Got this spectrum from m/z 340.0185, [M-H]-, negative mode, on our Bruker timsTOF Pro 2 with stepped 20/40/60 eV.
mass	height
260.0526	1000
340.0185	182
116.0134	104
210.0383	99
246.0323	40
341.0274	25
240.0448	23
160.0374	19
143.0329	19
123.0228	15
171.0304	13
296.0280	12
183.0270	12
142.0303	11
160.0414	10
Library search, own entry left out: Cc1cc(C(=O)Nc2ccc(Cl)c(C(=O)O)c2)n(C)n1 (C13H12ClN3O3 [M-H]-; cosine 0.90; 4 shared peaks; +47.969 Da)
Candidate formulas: C14H10F2NO5P (-2.0 ppm), C15H10ClF2NO4 (-2.5 ppm), C8H15ClF2NO7P (+4.4 ppm), C7H11ClF3N3O7 (+5.9 ppm), C14H5ClFN7O (+8.7 ppm); 116 CHNOPSFCl formulas within 10 ppm
Give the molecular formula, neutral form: C15H10ClF2NO4
Give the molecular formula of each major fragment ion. 260.0526 C14H8F2NO2-; 246.0323 C13H9ClNO2-; 116.0134 C7H2NO-
What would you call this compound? 2-chloro-5-[3-(difluoromethoxy)benzamido]benzoic acid
Suggested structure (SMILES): FC(F)Oc1cccc(C(=O)Nc2ccc(Cl)c(C(=O)O)c2)c1
